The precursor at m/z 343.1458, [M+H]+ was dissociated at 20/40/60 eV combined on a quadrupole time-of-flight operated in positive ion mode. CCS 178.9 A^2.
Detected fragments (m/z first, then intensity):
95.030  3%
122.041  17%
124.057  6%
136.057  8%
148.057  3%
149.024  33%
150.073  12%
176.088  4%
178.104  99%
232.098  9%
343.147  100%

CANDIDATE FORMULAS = C19H19FN2O3 (+1.6 ppm), C12H22N8S2 (-6.9 ppm), C17H18F4N2O (+8.8 ppm); 65 CHNOPSFCl formulas within 10 ppm
FORMULA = C19H19FN2O3
GROUPS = amide; aniline nitrogen; benzene ring; piperidine; aryl fluoride
SMILES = O=C(NC1CCCN(c2ccccc2F)C1)c1cccc2c1OCO2
